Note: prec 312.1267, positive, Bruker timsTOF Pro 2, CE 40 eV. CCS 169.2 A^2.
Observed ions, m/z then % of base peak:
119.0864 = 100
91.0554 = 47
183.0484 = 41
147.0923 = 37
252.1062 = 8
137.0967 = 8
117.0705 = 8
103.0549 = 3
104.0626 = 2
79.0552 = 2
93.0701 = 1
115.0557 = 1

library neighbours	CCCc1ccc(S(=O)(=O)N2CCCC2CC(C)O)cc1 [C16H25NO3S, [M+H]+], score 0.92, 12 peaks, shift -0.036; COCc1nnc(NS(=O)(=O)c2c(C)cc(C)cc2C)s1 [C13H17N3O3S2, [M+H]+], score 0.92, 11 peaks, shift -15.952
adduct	[M+H]+
neutral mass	311.1191
formula	C15H21NO4S
precursor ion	C15H22NO4S+
diagnostic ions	91.0554 = benzyl/tropylium
groups	carboxylic acid; sulfonamide; benzene ring; pyrrolidine
smiles	CC(C)c1ccc(S(=O)(=O)N2CCCC2CC(=O)O)cc1
